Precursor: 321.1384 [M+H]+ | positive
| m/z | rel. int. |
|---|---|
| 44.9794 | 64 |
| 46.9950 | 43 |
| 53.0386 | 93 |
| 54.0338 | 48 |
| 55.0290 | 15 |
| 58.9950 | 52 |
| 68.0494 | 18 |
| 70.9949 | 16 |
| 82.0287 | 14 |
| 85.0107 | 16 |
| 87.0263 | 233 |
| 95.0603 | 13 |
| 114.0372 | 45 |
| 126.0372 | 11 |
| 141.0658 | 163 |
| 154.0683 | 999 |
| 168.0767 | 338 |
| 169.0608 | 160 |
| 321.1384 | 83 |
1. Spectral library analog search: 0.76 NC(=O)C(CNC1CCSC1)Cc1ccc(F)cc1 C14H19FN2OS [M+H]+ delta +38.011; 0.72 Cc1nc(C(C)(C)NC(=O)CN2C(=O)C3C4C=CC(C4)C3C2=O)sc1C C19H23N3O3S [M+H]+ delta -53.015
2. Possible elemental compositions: C16H26Cl2O2 (+0.4 ppm), C9H19F3N4O5 (+1.2 ppm), C15H20N4O2S (+1.3 ppm), C13H22FN2O4P (+3.1 ppm); 22 CHNOPSFCl formulas within 5 ppm
3. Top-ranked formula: C15H20N4O2S
4. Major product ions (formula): 168.0767 C7H10N3O2+, 154.0683 C8H12NS+, 54.0338 C3H4N+
5. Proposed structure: c1(C(C)(C)NC(=O)c2nc(C)c(C)[nH]c2=O)nc(C)c(C)s1
6. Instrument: Orbitrap ID-X, MSn scans merged into one pseudo-MS2
7. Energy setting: merged NCE 15/20/40/60
